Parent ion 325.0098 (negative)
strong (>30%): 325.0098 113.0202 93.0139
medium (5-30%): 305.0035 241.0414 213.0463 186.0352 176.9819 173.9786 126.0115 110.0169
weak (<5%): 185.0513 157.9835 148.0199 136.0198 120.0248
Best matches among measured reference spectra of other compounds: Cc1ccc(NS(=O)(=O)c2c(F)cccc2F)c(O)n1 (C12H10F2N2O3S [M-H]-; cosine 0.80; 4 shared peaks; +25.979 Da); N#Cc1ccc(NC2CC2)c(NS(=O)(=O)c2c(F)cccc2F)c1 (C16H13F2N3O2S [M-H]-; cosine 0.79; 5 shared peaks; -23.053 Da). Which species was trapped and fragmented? [M-H]-. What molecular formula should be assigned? C13H8F2N2O4S. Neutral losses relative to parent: FH (hydrogen fluoride) to 305.0035. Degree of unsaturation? 10. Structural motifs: sulfonamide; benzene ring; furan; aryl fluoride. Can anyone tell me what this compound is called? 2,4-DIFLUORO-N-[3-(FURAN-3-YL)-1,2-OXAZOL-5-YL]BENZENE-1-SULFONAMIDE. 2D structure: O=S(=O)(Nc1cc(-c2ccoc2)no1)c1ccc(F)cc1F. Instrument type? Orbitrap ID-X. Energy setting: merged NCE 20/30/45/60.
